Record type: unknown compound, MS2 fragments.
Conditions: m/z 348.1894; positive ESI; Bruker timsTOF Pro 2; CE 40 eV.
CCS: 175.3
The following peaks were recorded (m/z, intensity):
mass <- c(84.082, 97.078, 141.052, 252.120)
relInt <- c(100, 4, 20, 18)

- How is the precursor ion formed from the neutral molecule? [M+H]+
- Which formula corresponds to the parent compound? C19H23F2N3O
- Compound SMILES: CCc1nccn1C1CCCN(C(=O)CCc2cccc(F)c2F)C1
